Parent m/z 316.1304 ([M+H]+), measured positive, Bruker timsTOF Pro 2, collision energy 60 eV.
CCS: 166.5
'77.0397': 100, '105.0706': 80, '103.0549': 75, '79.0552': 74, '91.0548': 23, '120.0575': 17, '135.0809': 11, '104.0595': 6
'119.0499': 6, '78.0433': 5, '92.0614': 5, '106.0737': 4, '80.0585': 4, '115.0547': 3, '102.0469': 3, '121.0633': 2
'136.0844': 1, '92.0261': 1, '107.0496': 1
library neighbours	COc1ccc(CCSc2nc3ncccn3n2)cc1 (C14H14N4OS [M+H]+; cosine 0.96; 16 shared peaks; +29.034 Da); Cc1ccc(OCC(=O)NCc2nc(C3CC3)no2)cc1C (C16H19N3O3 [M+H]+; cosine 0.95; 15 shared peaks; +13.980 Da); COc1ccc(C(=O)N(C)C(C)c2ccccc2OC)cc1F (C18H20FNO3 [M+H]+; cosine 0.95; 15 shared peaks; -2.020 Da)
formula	C16H17N3O4
smiles	c1nc(C(=O)O)cnc1C(=O)N(C)CCc1ccccc1OC
